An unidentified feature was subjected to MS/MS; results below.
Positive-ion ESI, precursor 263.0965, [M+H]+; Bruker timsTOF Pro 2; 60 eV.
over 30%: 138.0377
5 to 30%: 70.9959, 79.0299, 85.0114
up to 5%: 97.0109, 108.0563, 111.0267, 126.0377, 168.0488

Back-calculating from [M+H]+, 263.0965 - 1.0073 yields a neutral mass of 262.0892 Da.
Accurate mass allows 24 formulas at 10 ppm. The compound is C12H14N4OS (+1.5 ppm, 8 rings plus double bonds).
Main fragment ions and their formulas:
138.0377 C7H8NS+, loss of C5H7N3O
126.0377 C6H8NS+, loss of C6H7N3O
108.0563 C5H6N3+, loss of C7H9NOS
79.0299 C4H3N2+, loss of C8H12N2OS
Fragments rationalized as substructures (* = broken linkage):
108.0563 *CNc1cnccn1
79.0299 *c1cnccn1
What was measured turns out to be c1cnc(NCCc2nc3c(s2)COCC3)cn1, i.e. C12H14N4OS.
